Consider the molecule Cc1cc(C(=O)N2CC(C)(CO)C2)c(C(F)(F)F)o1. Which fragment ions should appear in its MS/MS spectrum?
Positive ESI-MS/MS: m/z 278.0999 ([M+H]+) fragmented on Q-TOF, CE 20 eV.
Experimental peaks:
85.065	4
154.031	4
177.017	8
186.037	7
258.094	100
278.101	35
